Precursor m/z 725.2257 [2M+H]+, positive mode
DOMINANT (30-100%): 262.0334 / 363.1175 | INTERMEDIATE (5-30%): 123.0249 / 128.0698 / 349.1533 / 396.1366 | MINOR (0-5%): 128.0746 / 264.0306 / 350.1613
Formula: C18H19FN2O3S. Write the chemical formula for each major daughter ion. 363.1175 C18H20FN2O3S+, 262.0334 C13H9FNO2S+, 128.0698 C6H10NO2+. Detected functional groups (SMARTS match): amide, benzene ring, morpholine, thiophene, aryl fluoride. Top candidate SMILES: Cc1cc(NC(=O)c2cccc(F)c2)sc1C(=O)N1CCOC(C)C1. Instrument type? Bruker timsTOF Pro 2. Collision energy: 20/40/60 eV combined. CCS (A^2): 264.1.
